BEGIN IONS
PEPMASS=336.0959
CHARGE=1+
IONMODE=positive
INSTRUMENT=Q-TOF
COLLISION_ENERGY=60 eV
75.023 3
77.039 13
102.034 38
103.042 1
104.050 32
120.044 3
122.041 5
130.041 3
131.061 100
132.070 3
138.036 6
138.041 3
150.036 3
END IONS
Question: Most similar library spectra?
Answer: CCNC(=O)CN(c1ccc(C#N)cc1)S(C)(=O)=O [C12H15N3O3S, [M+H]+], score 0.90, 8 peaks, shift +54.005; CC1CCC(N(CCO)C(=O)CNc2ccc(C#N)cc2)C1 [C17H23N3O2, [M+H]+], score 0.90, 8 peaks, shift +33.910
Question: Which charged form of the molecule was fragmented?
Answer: [M+H]+
Question: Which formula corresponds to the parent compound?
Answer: C16H12F3N3O2
Question: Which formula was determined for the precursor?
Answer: C16H13F3N3O2+
Question: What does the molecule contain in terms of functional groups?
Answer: amide; aniline nitrogen; nitrile; benzene ring; aryl fluoride
Question: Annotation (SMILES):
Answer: N#Cc1ccc(NCC(=O)Nc2ccc(F)cc2OC(F)F)cc1
